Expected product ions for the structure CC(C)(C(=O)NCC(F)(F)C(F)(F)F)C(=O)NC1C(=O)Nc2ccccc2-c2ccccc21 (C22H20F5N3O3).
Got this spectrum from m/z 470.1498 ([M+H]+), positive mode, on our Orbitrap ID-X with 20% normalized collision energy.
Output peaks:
strong (>30%): 180.0809 [C13H10N+]
medium (5-30%): 225.1026 [C14H13N2O+] 208.0759 [C14H10NO+] 321.1237 [C19H17N2O3+] 470.1495 [C22H21F5N3O3+] 251.0818 [C15H11N2O2+]
weak (<5%): 218.0598 [C7H9F5NO+]
